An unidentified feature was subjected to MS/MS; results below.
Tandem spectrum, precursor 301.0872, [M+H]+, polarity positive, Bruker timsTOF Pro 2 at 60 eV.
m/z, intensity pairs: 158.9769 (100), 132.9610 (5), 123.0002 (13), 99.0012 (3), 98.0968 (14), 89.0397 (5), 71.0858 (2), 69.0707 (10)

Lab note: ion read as [M+H]+, so M = 301.0872 - 1.0073 = 300.0799 Da.
Considering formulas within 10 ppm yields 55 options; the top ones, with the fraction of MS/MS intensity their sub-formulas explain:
C14H18Cl2N2O +1.0 ppm, 100%
C13H18ClN2O2P +1.6 ppm, 100%
C12H16N2O5S +6.4 ppm, 100%
The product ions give C14H18Cl2N2O and C12H16N2O5S the same support; formula: C14H18Cl2N2O (+1.0 ppm, RDBE 6).
Assigned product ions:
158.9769 C7H5Cl2+, loss of C7H14N2O
123.0002 C7H4Cl+, loss of C7H15ClN2O
98.0968 C6H12N+, loss of C8H7Cl2NO
89.0397 C7H5+, loss of C7H14Cl2N2O
69.0707 C5H9+, loss of C9H10Cl2N2O
Annotated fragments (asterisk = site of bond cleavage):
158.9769 *Cc1cc(Cl)cc(Cl)c1
98.0968 *C1(C)CCNCC1
Structure: CC1(NC(=O)Cc2cc(Cl)cc(Cl)c2)CCNCC1 (C14H18Cl2N2O).
